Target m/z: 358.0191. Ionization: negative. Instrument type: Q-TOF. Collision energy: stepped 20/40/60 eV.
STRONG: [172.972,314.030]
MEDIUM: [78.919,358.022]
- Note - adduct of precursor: [M-H]-
- Which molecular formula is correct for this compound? C16H14BrN3O2
- Functional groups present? carboxylic acid, benzene ring, pyridine, pyrazole, aryl bromide
- What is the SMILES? Cc1nn(Cc2cc(C(=O)O)c3ccccc3n2)c(C)c1Br
